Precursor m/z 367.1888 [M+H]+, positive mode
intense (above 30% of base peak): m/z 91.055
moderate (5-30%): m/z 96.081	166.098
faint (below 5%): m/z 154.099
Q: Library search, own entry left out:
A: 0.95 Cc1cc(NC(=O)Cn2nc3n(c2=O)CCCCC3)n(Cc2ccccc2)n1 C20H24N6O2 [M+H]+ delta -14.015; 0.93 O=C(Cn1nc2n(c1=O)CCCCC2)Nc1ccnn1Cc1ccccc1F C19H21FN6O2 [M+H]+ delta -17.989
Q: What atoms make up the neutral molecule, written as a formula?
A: C19H22N6O2
Q: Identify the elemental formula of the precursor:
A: C19H23N6O2+
Q: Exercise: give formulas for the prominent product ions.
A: 166.098 C8H12N3O+, 91.055 C7H7+
Q: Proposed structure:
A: O=C(Cn1nc2n(c1=O)CCCCC2)Nc1ccnn1Cc1ccccc1
Q: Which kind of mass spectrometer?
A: Bruker timsTOF Pro 2
Q: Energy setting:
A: 60 eV
Q: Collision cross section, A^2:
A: 192.0
